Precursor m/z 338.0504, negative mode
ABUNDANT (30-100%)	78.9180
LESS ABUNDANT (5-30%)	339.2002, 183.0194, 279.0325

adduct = [M-H]-
neutral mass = 339.0582
formula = C14H18BrN3O2
groups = carboxylic acid; tertiary amine; pyridine; piperazine; aryl bromide
smiles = O=C(O)C(C1CC1)N1CCN(c2ccc(Br)cn2)CC1
instrument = Bruker timsTOF Pro 2
collision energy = 40 eV
ccs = 201.1
